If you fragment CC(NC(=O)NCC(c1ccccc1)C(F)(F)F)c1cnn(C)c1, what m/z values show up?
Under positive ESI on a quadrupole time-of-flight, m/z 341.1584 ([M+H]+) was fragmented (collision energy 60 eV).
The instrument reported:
| MZ | norm. int. (%) | label |
| ---: | ---: | ---: |
| 67.0429 | 5 |  |
| 68.0504 | 6 |  |
| 70.0295 | 12 | C3H4NO+ |
| 82.0661 | 12 |  |
| 83.0613 | 31 | C4H7N2+ |
| 109.0451 | 9 |  |
| 109.0766 | 100 |  |
| 152.0827 | 6 | C7H10N3O+ |
CCS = 179.7
